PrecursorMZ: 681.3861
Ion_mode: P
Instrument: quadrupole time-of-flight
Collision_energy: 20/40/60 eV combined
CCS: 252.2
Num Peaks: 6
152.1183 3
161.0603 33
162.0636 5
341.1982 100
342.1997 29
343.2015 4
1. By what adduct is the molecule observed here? [2M+H]+
2. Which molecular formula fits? C19H24N4O2
3. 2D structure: COc1cccc2cc(CNCCc3nnc4n3CCCCC4)oc12
4. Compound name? [(7-methoxy-1-benzofuran-2-yl)methyl](2-{5H,6H,7H,8H,9H-[1,2,4]triazolo[4,3-a]azepin-3-yl}ethyl)amine
